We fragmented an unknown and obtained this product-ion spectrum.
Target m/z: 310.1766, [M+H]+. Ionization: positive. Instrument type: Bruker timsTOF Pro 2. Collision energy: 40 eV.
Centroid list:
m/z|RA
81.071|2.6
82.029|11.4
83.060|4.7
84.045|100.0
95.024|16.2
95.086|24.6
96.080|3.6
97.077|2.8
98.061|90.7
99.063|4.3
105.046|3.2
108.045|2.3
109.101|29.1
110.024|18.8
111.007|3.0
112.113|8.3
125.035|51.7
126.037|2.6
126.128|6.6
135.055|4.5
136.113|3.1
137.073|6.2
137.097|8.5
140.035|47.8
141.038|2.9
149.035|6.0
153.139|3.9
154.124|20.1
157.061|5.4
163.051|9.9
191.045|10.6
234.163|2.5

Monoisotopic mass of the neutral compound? 309.1689. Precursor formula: C15H24N3O4+. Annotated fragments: 125.035 C5H5N2O2+; 98.061 C5H8NO+; 84.045 C4H6NO+. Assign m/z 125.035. C5H5N2O2+. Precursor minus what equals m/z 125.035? C10H19NO2. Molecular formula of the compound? C15H23N3O4. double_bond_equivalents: 6. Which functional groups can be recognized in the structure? amide, lactam, methoxy. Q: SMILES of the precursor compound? C1(C(C)(C)C)NC(=O)CCC1NC(=O)c1conc1COC.
